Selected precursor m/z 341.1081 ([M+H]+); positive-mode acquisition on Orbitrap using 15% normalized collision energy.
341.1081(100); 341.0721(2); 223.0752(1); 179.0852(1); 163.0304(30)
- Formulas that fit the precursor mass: C15H21N2O3PS (-0.7 ppm), C14H17FN4O3S (+0.8 ppm), C16H21ClN2O2S (-1.2 ppm), C12H19F2N2O5P (+2.5 ppm), C17H16N4O2S (+4.2 ppm); 43 CHNOPSFCl formulas within 5 ppm
- So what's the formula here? C14H17FN4O3S
- Which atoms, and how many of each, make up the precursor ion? C14H18FN4O3S+
- Which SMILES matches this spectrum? NS(=O)(=O)CC1CCCN(C(=O)c2cc3nc[nH]c3cc2F)C1
